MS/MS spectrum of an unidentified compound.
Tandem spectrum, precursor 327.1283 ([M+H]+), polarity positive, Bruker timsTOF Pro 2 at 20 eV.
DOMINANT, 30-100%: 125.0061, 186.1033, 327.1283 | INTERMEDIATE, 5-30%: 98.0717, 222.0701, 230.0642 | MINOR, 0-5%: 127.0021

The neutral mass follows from [M+H]+ as 327.1283 - 1.0073 = 326.1210 Da.
There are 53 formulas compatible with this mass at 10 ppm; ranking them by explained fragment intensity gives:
C11H17F3N4O4 +2.6 ppm, 100%
C13H18N4O6 -4.9 ppm, 100%
C14H16F2N4O3 +6.1 ppm, 100%
C17H18N4OS +2.7 ppm, 99%
No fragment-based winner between C17H18N4OS and C13H18N4O6; C17H18N4OS is assigned (+2.7 ppm, RDBE 11).
Here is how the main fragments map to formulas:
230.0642 C13H12NOS+, loss of C4H7N3
186.1033 C11H12N3+, loss of C6H7NOS
125.0061 C6H5OS+, loss of C11H14N4
98.0717 C4H8N3+, loss of C13H11NOS
Pieces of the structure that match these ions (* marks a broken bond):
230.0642 *C(NC(=O)c1sccc1C)c1ccccc1
186.1033 *C(c1ccccc1)c1nnc(C)n1C
125.0061 *C(=O)c1sccc1C
98.0717 *c1nnc(C)n1C
Structure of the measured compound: N-[(4,5-dimethyl-4H-1,2,4-triazol-3-yl)(phenyl)methyl]-3-methylthiophene-2-carboxamide, C17H18N4OS, Cc1ccsc1C(=O)NC(c1ccccc1)c1nnc(C)n1C.
Some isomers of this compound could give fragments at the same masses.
